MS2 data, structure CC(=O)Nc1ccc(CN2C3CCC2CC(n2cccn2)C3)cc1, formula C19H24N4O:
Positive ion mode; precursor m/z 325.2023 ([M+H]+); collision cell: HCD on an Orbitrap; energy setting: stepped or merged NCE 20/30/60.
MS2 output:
small peaks, up to 5%: 147.0916 [C9H11N2+]	190.0977	257.1649 [C16H21N2O+]
mid-size peaks, 5 to 30%: 110.0961 [C7H12N+]	178.1338 [C10H16N3+]
big peaks, over 30%: 106.0648 [C7H8N+]	148.0755 [C9H10NO+]	325.2024 [C19H25N4O+]
